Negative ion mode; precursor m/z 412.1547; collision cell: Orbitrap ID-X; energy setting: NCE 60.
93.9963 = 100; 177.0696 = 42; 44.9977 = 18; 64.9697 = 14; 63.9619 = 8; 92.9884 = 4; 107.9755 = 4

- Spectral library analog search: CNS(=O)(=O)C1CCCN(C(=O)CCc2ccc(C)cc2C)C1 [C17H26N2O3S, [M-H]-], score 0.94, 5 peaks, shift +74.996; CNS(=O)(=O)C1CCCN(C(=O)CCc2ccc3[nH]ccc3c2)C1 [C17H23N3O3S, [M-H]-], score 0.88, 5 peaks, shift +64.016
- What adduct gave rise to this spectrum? [M+HCOO]-
- Which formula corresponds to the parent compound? C17H25N3O4S
- Fragmentation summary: 177.0696 C6H13N2O2S-; 93.9963 CH4NO2S-; 64.9697 HO2S-
- What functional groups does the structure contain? sulfonamide, urea, benzene ring, piperidine
- In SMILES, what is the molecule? N1(C(=O)NC2COc3c(C)cccc3C2)CCC(S(=O)(=O)NC)CC1
